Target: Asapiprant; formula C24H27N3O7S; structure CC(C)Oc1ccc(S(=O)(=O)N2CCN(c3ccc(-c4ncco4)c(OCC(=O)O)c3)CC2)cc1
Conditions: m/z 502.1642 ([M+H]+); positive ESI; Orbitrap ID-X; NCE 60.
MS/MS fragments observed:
mz,intensity,formula
261.087,100,C13H13N2O4+
217.098,73,C12H13N2O2+
203.082,31,C11H11N2O2+
215.082,28,C12H11N2O2+
244.109,27,C13H14N3O2+
202.074,18,
56.049,15,C3H6N+
201.066,13,C11H9N2O2+
230.129,10,C13H16N3O+
247.072,10,C12H11N2O4+
156.995,7,C6H5O3S+
256.108,7,C14H14N3O2+
189.066,7,C10H9N2O2+
259.132,6,
232.061,6,C12H10NO4+
248.080,3,
187.087,3,C11H11N2O+
121.039,3,
229.098,3,C13H13N2O2+
111.044,3,
